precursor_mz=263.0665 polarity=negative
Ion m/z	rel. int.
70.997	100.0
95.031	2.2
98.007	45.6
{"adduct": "[M-H]-", "neutral_mass": "264.0733", "formula": "C13H13FN2OS", "fragments": "98.007 C4H4NS-", "smiles": "Cc1ncsc1C(=O)NC(C)c1ccc(F)cc1", "name": "N-[1-(4-fluorophenyl)ethyl]-4-methyl-1,3-thiazole-5-carboxamide", "instrument": "Bruker timsTOF Pro 2", "collision_energy": "40 eV"}
